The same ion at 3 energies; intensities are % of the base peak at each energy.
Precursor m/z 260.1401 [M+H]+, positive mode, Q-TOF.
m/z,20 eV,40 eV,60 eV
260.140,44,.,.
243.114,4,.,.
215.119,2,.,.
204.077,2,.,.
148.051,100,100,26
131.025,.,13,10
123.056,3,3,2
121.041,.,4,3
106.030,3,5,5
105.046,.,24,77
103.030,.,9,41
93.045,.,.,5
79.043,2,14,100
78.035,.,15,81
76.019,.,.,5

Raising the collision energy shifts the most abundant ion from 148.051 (C7H6N3O+) to 79.043 (C5H5N+).
FORMULA: C14H17N3O2
SMILES: CC1(C)CC(c2noc(-c3cccnc3)n2)CCO1
NAME: 3-[3-(2,2-dimethyloxan-4-yl)-1,2,4-oxadiazol-5-yl]pyridine
